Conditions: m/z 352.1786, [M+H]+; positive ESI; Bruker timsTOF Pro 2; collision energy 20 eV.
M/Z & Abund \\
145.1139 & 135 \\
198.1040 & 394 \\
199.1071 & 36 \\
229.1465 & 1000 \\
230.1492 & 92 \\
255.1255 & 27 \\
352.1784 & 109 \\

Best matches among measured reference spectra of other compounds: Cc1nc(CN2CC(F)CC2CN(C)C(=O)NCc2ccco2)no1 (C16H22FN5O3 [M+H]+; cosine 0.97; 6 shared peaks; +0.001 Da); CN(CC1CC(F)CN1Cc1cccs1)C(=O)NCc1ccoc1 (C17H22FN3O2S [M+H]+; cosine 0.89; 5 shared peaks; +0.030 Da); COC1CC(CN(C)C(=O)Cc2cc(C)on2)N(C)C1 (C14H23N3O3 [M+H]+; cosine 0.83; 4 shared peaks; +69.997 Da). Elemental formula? C16H22FN5O3. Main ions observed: 229.1465 C10H18FN4O+; 198.1040 C9H13FN3O+; 145.1139 C7H14FN2+. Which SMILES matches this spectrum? C(NC(=O)N(C)CC1CC(F)CN1Cc1noc(C)n1)c1ccoc1.
